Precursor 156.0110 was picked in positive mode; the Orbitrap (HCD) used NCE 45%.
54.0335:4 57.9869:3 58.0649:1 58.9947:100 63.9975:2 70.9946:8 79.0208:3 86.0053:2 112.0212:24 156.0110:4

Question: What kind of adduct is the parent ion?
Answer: [M+H-H2O]+
Question: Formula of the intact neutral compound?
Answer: C6H7NO3S
Question: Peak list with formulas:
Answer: 112.0212 C5H6NS+
Question: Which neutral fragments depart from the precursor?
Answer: CO2 (carbon dioxide) to 112.0212
Question: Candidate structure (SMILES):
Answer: CC(O)c1ncc(C(=O)O)s1
